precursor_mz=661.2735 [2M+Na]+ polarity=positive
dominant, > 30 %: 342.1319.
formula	C17H21NO5
precursor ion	C34H42N2NaO10+
fragments	342.1319 C17H21NNaO5+
instrument	Bruker timsTOF Pro 2
collision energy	40 eV
ccs	233.9
